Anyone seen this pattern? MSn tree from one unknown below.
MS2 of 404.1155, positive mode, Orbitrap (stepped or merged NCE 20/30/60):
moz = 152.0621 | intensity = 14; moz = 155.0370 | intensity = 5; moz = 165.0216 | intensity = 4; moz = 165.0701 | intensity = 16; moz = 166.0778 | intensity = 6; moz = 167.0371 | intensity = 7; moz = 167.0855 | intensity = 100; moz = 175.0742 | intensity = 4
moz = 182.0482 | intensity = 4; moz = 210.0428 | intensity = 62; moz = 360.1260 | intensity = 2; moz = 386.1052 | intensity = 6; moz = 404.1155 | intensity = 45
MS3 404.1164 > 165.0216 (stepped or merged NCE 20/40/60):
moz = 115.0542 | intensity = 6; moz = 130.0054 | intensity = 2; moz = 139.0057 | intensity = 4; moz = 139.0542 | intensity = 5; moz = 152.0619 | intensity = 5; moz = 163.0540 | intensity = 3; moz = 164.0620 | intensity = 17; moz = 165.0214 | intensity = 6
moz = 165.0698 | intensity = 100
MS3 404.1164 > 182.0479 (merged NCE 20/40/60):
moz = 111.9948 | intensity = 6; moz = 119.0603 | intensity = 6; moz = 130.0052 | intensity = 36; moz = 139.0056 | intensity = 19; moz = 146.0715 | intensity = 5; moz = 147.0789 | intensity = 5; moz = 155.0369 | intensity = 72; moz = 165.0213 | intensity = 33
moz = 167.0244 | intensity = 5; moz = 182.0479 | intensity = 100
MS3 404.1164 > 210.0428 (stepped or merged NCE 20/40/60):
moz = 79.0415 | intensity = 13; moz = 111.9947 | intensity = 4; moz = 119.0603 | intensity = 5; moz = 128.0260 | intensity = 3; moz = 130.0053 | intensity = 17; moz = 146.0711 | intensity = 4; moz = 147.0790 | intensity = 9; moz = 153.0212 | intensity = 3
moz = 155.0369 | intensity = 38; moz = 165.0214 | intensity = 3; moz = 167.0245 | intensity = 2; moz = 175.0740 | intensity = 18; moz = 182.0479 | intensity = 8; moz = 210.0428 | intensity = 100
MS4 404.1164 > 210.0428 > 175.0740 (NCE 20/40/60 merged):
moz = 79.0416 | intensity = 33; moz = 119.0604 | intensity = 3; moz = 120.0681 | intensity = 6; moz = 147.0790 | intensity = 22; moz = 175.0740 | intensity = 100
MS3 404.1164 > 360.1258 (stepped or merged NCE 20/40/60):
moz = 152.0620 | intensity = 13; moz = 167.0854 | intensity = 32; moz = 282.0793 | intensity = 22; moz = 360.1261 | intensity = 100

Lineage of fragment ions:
C23H19ClN3O2+ -(C15H13NO2)-> C8H6ClN2+
C23H19ClN3O2+ -(C15H10O2)-> C8H9ClN3+
C23H19ClN3O2+ -(C14H10O)-> C9H9ClN3O+ -(Cl)-> C9H9N3O+
C23H19ClN3O2+ -(CO2)-> C22H19ClN3+
1. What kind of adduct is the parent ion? [M+H]+
2. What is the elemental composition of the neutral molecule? C23H18ClN3O2
3. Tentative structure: Cc1nc2ccc(Cl)cn2c(=O)c1NC(=O)C(c1ccccc1)c1ccccc1
